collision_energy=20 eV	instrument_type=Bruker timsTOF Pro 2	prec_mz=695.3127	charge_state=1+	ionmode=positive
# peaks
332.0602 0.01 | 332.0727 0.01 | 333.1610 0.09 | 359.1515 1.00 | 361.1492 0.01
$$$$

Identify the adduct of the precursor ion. [2M+Na]+
State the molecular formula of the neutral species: C16H24N4O2S
Report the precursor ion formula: C32H48N8NaO4S2+
